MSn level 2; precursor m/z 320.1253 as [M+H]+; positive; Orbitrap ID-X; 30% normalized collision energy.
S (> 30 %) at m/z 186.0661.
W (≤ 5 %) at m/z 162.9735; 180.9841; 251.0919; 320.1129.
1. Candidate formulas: C16H13N7O (-0.4 ppm), C18H16F3NO (-1.2 ppm), C13H22NO6P (-1.4 ppm), C15H17F4NO2 (-4.8 ppm); 25 CHNOPSFCl formulas within 5 ppm
2. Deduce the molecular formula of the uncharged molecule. C16H13N7O
3. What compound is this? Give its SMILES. O=C(Nc1ccnc2ccnn12)c1ccc(Cn2cncn2)cc1
